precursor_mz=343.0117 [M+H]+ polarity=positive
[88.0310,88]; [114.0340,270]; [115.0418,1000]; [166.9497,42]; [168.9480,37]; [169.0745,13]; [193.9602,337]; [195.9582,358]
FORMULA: C13H15BrN2O2S
FRAGMENTS: 193.9602 C8H5BrN+; 115.0418 C8H5N+; 114.0340 C8H4N+
SMILES: CN(Cc1cc(C#N)ccc1Br)C1CCS(=O)(=O)C1
NAME: 4-bromo-3-{[(1,1-dioxo-1lambda6-thiolan-3-yl)(methyl)amino]methyl}benzonitrile
INSTRUMENT: Bruker timsTOF Pro 2
COLLISION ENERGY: 60 eV
CCS: 168.8
